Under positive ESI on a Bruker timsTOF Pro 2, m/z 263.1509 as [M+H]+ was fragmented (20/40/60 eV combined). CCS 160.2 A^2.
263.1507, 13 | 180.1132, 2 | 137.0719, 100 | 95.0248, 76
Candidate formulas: C10H19FN4O3 (-1.9 ppm), C13H18N4O2 (+2.5 ppm), C13H26OS2 (+4.3 ppm), C12H23ClN2O2 (-4.5 ppm), C12H22O6 (+7.6 ppm); 8 CHNOPSFCl formulas within 10 ppm
Formula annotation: C13H18N4O2
Major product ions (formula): 137.0719 C7H9N2O+, 95.0248 C4H3N2O+
Assigned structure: Cc1cc(CN(C)C(=O)c2ccn(C(C)C)n2)no1
